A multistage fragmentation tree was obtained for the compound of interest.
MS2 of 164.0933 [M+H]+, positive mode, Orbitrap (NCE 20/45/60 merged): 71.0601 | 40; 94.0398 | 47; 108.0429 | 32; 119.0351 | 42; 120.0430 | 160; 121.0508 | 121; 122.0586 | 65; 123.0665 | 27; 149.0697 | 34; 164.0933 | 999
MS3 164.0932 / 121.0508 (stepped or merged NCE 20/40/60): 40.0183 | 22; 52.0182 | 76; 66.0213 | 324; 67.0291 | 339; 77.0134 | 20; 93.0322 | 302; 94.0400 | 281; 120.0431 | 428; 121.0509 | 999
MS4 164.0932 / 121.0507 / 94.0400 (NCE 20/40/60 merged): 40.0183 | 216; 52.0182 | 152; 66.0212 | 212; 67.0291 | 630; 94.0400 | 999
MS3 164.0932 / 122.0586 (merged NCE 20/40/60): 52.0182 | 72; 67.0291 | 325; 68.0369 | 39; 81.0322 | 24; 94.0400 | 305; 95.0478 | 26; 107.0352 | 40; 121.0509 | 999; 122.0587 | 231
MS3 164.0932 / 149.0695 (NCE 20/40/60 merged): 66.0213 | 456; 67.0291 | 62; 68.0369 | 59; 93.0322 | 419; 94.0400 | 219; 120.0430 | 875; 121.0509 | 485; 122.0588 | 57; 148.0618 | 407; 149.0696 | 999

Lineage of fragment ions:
C7H10N5+, minus C2H5N gives C5H5N4+, minus CHN gives C4H4N3+
C7H10N5+, minus C2H4N gives C5H6N4+
C7H10N5+, minus CH3 gives C6H7N5+
{"formula": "C7H9N5", "class": "Purines and purine derivatives", "smiles": "c1nc2ncnc(N(C)C)c2[nH]1", "name": "6-dimethylaminopurine"}
